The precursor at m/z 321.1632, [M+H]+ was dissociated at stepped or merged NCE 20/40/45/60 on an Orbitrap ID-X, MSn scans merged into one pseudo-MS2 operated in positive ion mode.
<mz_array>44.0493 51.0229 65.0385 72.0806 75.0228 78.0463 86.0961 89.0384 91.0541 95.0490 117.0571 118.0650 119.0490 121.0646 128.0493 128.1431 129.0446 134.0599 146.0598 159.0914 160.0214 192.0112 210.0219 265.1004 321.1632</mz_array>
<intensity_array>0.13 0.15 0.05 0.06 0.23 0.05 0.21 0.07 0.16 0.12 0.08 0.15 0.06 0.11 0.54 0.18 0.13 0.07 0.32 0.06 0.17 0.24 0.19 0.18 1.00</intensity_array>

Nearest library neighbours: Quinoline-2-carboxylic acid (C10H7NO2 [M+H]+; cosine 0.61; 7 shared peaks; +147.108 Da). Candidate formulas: C17H24N2O2S (+0.2 ppm), C25H20 (-1.8 ppm), C10H24N8S2 (-1.9 ppm), C14H22F2N2O4 (+3.6 ppm); 15 CHNOPSFCl formulas within 5 ppm. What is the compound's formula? C17H24N2O2S. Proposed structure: CCCCN(CCCC)S(=O)(=O)c1cccc2cccnc12.
